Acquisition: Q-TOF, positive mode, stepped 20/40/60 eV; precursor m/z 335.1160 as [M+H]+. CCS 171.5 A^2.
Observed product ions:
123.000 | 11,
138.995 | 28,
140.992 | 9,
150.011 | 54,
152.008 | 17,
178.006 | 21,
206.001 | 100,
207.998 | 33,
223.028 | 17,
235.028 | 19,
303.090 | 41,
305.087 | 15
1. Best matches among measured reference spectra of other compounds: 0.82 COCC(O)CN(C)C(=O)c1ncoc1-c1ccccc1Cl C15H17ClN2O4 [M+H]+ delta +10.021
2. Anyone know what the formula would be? C17H19ClN2O3
3. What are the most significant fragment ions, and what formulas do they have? 303.090 C16H16ClN2O2+, 235.028 C11H8ClN2O2+, 223.028 C10H8ClN2O2+, 206.001 C10H5ClNO2+, 178.006 C9H5ClNO+, 150.011 C8H5ClN+
4. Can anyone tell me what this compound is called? 5-(2-chlorophenyl)-N-[(2-methoxycyclopentyl)methyl]-1,3-oxazole-4-carboxamide
5. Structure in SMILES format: COC1CCCC1CNC(=O)c1ncoc1-c1ccccc1Cl
